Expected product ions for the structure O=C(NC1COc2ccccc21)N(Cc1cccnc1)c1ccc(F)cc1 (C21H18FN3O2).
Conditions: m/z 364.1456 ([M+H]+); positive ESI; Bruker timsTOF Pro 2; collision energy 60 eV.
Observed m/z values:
m_z <- c(65.0388, 67.0419, 80.0493, 91.0543, 92.0496, 93.0575, 111.0483, 119.0495, 150.0353, 201.0830, 229.0783)
rel <- c(0.045, 0.028, 0.043, 0.351, 0.295, 1.000, 0.071, 0.050, 0.032, 0.076, 0.034)
assignment <- c("C5H5+", NA, "C5H6N+", "C7H7+", "C6H6N+", "C6H7N+", "C6H6FN+", "C8H7O+", "C8H5FNO+", "C12H10FN2+", "C13H10FN2O+")
